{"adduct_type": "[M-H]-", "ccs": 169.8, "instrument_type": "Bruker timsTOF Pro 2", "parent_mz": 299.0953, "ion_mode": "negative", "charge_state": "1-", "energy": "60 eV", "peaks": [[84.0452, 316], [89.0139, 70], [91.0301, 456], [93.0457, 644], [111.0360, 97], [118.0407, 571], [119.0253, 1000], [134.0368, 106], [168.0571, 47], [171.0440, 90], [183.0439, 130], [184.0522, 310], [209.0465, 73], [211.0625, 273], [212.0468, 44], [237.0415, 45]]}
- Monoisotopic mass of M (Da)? 300.1023
- formula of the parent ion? C15H12FN4O2-
- Propose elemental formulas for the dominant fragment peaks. 119.0253 C6H3N2O-; 118.0407 C6H4N3-; 93.0457 C5H5N2-; 91.0301 C5H3N2-; 84.0452 C4H6NO-
- Give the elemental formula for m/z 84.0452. C4H6NO-
- If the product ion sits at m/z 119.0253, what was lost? C9H9FN2O
- Neutral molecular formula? C15H13FN4O2
- Unsaturation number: 11
- What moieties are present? amide; pyridine; aryl fluoride
- Structure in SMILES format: O=C(Nc1ccncc1F)c1ccnc(NC(=O)C2CC2)c1
